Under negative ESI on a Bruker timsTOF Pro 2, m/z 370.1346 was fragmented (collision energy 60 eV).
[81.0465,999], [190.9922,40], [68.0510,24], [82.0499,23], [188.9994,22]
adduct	[M-H]-
neutral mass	371.1416
formula	C18H21N5O2S
smiles	CCn1nc(C)cc1C(=O)Nc1ccc2nc(N3CCOCC3)sc2c1
